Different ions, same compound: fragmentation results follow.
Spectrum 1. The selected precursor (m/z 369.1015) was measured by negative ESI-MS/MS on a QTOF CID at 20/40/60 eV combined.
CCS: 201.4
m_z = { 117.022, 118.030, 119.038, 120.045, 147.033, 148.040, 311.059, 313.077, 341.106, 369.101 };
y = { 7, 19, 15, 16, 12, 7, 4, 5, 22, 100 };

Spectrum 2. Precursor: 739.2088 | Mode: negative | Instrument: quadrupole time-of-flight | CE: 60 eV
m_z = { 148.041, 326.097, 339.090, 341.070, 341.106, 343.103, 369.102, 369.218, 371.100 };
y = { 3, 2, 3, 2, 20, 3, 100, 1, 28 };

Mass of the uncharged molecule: 370.1088 from 369.1015 as [M-H]-, 370.1080 from 739.2088 as [2M-H]-.
Question: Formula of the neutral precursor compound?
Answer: C20H19ClN2O3
Question: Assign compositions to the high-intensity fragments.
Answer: from the [2M-H]- precursor, 369.102 C20H18ClN2O3-; 341.106 C19H18ClN2O2-; 339.090 C19H16ClN2O2-; 148.041 C8H6NO2-
Question: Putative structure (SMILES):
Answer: O=C1COc2ccc(C(=O)NC(c3ccc(Cl)cc3)C3CCC3)cc2N1
Question: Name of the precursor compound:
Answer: N-[(4-chlorophenyl)(cyclobutyl)methyl]-3-oxo-3,4-dihydro-2H-1,4-benzoxazine-6-carboxamide
